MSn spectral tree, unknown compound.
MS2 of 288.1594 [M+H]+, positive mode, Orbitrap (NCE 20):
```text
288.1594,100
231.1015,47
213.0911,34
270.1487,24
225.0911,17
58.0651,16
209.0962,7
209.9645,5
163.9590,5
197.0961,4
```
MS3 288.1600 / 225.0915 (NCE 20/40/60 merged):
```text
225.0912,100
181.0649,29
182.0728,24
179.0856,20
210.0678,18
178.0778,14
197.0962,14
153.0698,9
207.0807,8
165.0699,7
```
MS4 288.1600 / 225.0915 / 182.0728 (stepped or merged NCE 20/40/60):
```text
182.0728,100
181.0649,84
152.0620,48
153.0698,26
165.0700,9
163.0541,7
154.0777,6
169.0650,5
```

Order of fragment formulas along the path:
C17H22NO3+, minus C2H9NO gives C15H13O2+, minus C2H3O gives C13H10O+
Question: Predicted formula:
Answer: C17H21NO3
Question: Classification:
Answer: Amaryllidaceae alkaloids / Galanthamine-type amaryllidaceae alkaloids
Question: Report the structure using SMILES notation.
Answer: COc1ccc2c3c1OC1CC(O)C=CC31CCN(C)C2
Question: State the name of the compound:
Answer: galanthamine
